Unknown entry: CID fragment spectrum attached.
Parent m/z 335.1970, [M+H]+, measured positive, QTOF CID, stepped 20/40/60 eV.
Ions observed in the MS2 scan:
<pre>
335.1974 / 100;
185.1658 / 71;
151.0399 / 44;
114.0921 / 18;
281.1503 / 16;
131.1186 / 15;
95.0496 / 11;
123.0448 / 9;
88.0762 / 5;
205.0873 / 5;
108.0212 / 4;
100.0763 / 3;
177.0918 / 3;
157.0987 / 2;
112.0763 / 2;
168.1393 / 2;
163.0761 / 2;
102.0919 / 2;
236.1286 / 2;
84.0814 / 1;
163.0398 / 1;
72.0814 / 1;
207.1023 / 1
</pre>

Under [M+H]+, neutral M equals 335.1970 - 1.0073 = 334.1897 Da.
Neutral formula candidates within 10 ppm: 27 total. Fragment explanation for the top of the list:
C18H26N2O4 +1.4 ppm, 98%
C16H28F2N2OS +2.0 ppm, 84%
C13H27ClN6O2 +4.0 ppm, 91%
C11H23FN8O3 +6.0 ppm, 76%
Fragment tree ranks C18H26N2O4 first (+1.4 ppm, RDBE 7).
Proposed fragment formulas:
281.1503 C14H21N2O4+, loss of C4H6
205.0873 C12H13O3+, loss of C6H14N2O
185.1658 C10H21N2O+, loss of C8H6O3
151.0399 C8H7O3+, loss of C10H20N2O
131.1186 C6H15N2O+, loss of C12H12O3
123.0448 C7H7O2+, loss of C11H20N2O2
114.0921 C6H12NO+, loss of C12H15NO3
95.0496 C6H7O+, loss of C12H20N2O3
88.0762 C4H10NO+, loss of C14H17NO3
Substructures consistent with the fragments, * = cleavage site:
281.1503 *N(CC1CN(C)CCO1)C(=O)c1cc(OC)ccc1O
185.1658 *N(CC1CC1)CC1CN(C)CCO1
151.0399 *C(=O)c1cc(OC)ccc1O
131.1186 *N(*)CC1CN(C)CCO1
It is N-(cyclopropylmethyl)-2-hydroxy-5-methoxy-N-[(4-methylmorpholin-2-yl)methyl]benzamide, C18H26N2O4; SMILES string COc1ccc(O)c(C(=O)N(CC2CC2)CC2CN(C)CCO2)c1.
